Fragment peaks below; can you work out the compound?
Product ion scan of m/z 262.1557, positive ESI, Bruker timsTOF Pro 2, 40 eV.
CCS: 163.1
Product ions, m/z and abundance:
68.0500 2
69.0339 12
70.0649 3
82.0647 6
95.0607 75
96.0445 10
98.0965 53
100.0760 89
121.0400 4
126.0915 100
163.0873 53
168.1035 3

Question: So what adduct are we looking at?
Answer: [M+H]+
Question: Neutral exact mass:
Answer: 261.1477
Question: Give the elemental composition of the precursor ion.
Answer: C14H20N3O2+
Question: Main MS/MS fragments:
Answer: 163.0873 C9H11N2O+, 126.0915 C7H12NO+, 100.0760 C5H10NO+, 98.0965 C6H12N+, 95.0607 C5H7N2+
Question: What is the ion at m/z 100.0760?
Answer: C5H10NO+
Question: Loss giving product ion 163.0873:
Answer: C5H9NO
Question: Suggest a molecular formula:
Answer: C14H19N3O2
Question: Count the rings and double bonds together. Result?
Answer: 7
Question: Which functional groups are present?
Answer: amide, lactam, pyridine
Question: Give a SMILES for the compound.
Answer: C1CCCC(=O)N1C(C)CC(=O)Nc1cccnc1
